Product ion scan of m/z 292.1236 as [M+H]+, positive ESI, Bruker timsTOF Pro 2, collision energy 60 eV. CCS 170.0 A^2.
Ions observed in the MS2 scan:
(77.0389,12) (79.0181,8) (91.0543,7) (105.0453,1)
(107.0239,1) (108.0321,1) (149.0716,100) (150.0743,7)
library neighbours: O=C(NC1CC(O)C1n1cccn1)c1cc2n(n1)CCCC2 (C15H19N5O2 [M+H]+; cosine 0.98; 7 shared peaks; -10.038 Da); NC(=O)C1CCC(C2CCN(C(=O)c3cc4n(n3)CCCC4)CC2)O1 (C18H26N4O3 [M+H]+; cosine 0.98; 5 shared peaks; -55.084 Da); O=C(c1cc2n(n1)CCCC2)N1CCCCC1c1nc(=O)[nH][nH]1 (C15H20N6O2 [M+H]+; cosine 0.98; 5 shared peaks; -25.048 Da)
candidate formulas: C13H23ClNO2P (+2.9 ppm), C13H17N5OS (+3.2 ppm), C12H21NO5S (+7.8 ppm), C10H13N9O2 (-10.0 ppm); 27 CHNOPSFCl formulas within 10 ppm
formula: C13H17N5OS
precursor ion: C13H18N5OS+
fragments: 149.0716 C8H9N2O+
groups: amide; pyrazole
name: N-[5-(propan-2-yl)-1,3,4-thiadiazol-2-yl]-4H,5H,6H,7H-pyrazolo[1,5-a]pyridine-2-carboxamide
smiles: CC(C)c1nnc(NC(=O)c2cc3n(n2)CCCC3)s1
